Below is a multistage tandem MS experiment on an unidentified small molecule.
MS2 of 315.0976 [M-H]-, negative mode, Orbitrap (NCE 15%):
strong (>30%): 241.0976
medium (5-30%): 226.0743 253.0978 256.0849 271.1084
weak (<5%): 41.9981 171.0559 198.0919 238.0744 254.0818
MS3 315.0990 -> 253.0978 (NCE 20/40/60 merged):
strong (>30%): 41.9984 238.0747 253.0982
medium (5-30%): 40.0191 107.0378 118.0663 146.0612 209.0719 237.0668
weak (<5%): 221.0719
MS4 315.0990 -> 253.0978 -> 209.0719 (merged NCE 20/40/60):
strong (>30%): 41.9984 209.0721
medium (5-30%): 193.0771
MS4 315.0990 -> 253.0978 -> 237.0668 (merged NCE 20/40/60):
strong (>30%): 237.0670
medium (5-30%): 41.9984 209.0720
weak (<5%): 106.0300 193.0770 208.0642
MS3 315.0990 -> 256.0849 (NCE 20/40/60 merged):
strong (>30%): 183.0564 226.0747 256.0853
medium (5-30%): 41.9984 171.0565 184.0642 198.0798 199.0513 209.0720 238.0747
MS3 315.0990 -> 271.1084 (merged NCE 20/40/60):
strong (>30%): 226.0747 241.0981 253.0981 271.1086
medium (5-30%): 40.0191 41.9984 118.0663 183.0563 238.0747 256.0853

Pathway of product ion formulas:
C16H15N2O5- -(CH2O3)-> C15H13N2O2- -(C2H4O)-> C13H9N2O-
C16H15N2O5- -(CH2O3)-> C15H13N2O2- -(CH4)-> C14H9N2O2-
C16H15N2O5- -(C2H3O2)-> C14H12N2O3-
C16H15N2O5- -(CO2)-> C15H15N2O3-
Q: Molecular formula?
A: C16H16N2O5
Q: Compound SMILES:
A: CC(NC(=O)c1noc2c1COCC2)(C(=O)O)c1ccccc1
